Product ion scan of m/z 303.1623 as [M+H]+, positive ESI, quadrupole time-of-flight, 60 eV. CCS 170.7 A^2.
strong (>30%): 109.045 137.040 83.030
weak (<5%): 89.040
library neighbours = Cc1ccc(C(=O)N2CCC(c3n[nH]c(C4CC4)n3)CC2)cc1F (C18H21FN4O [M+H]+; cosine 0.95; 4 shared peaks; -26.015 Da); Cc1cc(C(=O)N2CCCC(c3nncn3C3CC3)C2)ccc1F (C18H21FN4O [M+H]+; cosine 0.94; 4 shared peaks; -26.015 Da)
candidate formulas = C16H19FN4O (+2.4 ppm), C16H27FS2 (+4.0 ppm), C11H22N6O2S (+8.4 ppm), C10H24ClFN4O3 (+9.7 ppm); 23 CHNOPSFCl formulas within 10 ppm
formula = C16H19FN4O
precursor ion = C16H20FN4O+
smiles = Cc1cccc(C(=O)N2CCC(Cn3cncn3)CC2)c1F
